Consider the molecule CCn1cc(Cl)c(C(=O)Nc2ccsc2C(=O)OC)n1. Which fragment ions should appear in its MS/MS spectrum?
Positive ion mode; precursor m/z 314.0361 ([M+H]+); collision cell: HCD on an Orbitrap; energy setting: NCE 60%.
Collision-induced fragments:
72.984: 73
128.985: 999
146.996: 251
151.980: 38
157.016: 571
175.027: 764
